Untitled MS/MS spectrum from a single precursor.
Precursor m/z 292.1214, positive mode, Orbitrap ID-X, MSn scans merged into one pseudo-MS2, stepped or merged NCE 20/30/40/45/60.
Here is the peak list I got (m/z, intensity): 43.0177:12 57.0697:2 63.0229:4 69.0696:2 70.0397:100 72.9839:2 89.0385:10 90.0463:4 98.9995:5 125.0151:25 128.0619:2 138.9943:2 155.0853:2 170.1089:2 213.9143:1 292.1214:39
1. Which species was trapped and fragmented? [M+H]+
2. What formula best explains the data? C15H18ClN3O
3. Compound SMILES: CC(C)(C)C(O)C(=Cc1ccc(Cl)cc1)n1cncn1
4. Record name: Uniconazole
